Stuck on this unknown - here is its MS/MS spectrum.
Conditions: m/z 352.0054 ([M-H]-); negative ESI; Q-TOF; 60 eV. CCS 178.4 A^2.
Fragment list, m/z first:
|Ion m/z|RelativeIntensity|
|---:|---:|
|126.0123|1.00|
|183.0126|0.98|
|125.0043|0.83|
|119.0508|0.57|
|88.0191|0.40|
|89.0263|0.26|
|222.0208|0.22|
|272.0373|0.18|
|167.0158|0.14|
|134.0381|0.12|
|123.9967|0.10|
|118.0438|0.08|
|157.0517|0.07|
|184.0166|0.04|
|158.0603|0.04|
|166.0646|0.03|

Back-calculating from [M-H]-, 352.0054 + 1.0073 yields a neutral mass of 353.0127 Da.
Accurate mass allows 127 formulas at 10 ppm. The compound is C15H12ClNO5S (+0.6 ppm, 10 rings plus double bonds).
Annotated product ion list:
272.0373 C14H10NO3S-, loss of CHClO2
183.0126 C8H7O3S-, loss of C7H4ClNO2
167.0158 C8H7O2S-, loss of C7H4ClNO3
126.0123 C6H5ClN-, loss of C9H6O5S
123.9967 C6H3ClN-, loss of C9H8O5S
119.0508 C8H7O-, loss of C7H4ClNO4S
88.0191 C6H2N-, loss of C9H9ClO5S
Parts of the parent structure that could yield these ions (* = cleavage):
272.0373 *c1ccc(NS(=O)(=O)c2ccc3c(c2)CCO3)cc1*
183.0126 *S(=O)(=O)c1ccc2c(c1)CCO2
126.0123 *Nc1ccc(Cl)c(*)c1
123.9967 *Nc1ccc(Cl)c(*)c1
Here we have 2-chloro-5-(2,3-dihydro-1-benzofuran-5-sulfonamido)benzoic acid, C15H12ClNO5S, whose SMILES is c1(NS(=O)(=O)c2ccc3c(c2)CCO3)ccc(Cl)c(C(=O)O)c1.
